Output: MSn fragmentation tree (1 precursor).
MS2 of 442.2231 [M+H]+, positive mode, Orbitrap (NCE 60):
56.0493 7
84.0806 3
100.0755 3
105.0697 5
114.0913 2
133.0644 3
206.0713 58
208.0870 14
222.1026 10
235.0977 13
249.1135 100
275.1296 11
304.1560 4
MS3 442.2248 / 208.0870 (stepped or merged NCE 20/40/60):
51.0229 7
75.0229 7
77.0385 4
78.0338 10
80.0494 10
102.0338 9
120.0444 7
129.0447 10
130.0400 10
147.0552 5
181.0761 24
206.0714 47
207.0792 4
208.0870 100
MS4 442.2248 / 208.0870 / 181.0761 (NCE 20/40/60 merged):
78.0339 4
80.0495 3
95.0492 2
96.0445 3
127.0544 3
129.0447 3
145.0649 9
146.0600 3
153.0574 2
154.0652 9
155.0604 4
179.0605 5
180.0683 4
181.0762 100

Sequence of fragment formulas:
C26H28N5O2+, minus C13H18N2O2 gives C13H10N3+, minus CHN gives C12H9N2+
Q: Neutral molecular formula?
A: C26H27N5O2
Q: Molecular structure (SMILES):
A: OC(COc1ccccc1)CN1CCN(c2nc(-c3cccnc3)nc3ccccc23)CC1
